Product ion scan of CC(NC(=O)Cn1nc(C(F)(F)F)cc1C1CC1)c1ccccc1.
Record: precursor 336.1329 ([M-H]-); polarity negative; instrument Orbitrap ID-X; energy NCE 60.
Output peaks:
Ion m/z | Relative | ion
68.9951 | 100 | CF3-
107.0299 | 6 | 
117.0456 | 6 | C7H5N2-
121.0453 | 6 | 
128.0369 | 6 | C8H4N2-
149.0513 | 15 | C8H6FN2-
169.0574 | 93 | C8H7F2N2-
174.0401 | 24 | C7H5F3N2-
175.0479 | 56 | C7H6F3N2-
187.0479 | 51 | C8H6F3N2-
